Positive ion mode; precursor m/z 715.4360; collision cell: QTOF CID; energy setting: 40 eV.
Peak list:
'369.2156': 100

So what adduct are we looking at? [2M+Na]+
What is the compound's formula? C20H30N2O3
Assign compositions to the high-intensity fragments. 369.2156 C20H30N2NaO3+
